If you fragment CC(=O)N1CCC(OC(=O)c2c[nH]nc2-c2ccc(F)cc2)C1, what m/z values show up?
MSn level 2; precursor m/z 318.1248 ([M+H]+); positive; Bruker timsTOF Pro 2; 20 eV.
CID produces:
S [over 30%] | 189.0466 [C10H6FN2O+]
M [5 to 30%] | 70.0655 [C4H8N+]	112.0762 [C6H10NO+]	318.1249 [C16H17FN3O3+]
W [up to 5%] | 130.0882 [C6H12NO2+]
Collision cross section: 167.4
